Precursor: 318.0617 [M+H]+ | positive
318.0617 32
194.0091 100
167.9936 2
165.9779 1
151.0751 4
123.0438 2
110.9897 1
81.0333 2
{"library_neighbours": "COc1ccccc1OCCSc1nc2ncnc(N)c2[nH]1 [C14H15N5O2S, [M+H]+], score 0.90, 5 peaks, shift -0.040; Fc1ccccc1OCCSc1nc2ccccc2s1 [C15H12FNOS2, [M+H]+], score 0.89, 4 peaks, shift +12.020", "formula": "C16H15NO2S2", "fragments": "194.0091 C9H8NS2+; 151.0751 C9H11O2+", "smiles": "COc1ccc(OCCSc2nc3ccccc3s2)cc1", "instrument": "Orbitrap ID-X", "collision_energy": "20% (normalized)"}
